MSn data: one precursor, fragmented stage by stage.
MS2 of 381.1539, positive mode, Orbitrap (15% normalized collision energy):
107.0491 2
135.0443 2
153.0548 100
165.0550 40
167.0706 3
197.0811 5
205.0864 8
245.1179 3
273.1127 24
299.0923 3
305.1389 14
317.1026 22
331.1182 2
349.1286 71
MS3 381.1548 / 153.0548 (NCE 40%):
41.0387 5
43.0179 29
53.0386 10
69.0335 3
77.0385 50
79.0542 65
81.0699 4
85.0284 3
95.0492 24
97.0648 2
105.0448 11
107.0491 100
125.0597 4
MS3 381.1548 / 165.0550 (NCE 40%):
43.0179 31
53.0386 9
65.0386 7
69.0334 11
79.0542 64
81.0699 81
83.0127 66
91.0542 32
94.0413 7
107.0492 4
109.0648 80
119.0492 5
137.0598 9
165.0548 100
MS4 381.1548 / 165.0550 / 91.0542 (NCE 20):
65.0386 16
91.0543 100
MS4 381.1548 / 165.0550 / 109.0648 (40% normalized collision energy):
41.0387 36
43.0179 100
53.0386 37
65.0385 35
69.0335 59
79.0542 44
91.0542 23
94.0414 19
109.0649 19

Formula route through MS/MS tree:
C19H25O8+, minus C11H16O5 gives C8H9O3+
C19H25O8+, minus C10H16O5 gives C9H9O3+, minus C2H2O3 gives C7H7+
C19H25O8+, minus C10H16O5 gives C9H9O3+, minus C2O2 gives C7H9O+
Question: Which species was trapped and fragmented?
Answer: [M+H]+
Question: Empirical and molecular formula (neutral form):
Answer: C19H24O8
Question: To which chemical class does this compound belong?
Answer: Benzenoids > Benzene and substituted derivatives > Benzoic acids and derivatives
Question: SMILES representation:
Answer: COC(=O)c1c(C)cc(O)c(C)c1OC1C(=O)C(C)=C(O)C(O)C1(C)OC
Question: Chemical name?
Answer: methyl 2-(4,5-dihydroxy-6-methoxy-3,6-dimethyl-2-oxocyclohex-3-en-1-yl)oxy-4-hydroxy-3,6-dimethylbenzoate
Question: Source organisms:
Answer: Penicillium roseopurpureum
